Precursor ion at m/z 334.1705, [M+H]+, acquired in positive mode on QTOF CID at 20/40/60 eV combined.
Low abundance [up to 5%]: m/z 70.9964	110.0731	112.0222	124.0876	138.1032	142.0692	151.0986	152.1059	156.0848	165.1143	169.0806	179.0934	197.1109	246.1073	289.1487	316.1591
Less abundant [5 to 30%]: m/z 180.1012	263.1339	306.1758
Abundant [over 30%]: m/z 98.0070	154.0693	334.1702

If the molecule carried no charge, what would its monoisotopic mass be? 333.1623
Identify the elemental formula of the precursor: C16H24N5OS+
Peak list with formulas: 306.1758 C15H24N5S+, 289.1487 C15H21N4S+, 180.1012 C8H12N4O+, 154.0693 C8H12NS+, 98.0070 C4H4NS+
Fragment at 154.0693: C8H12NS+
In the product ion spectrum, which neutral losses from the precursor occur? CO (carbon monoxide) to 306.1758, CH3NO (formamide (or NH3 + CO)) to 289.1487
Which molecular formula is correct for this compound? C16H23N5OS
rdbe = 8
Key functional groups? lactam, tertiary amine, piperazine, pyrazole, thiazole
Molecular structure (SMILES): Cn1cc(N2CCN(Cc3csc(C(C)(C)C)n3)CC2=O)cn1
